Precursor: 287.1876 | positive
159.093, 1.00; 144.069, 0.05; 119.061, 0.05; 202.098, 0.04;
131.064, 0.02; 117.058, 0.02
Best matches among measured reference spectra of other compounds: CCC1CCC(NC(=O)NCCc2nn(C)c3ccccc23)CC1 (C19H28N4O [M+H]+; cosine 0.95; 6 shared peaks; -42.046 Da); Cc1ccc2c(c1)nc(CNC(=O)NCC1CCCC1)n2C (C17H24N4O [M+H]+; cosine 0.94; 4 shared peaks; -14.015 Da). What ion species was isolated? [M+H]+. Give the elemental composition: C16H22N4O. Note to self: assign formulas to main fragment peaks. 202.098 C11H12N3O+, 159.093 C10H11N2+, 144.069 C9H8N2+, 119.061 C7H7N2+. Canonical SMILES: Cn1nc(CCNC(=O)NC2CCCC2)c2ccccc21. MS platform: Bruker timsTOF Pro 2. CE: 40 eV.
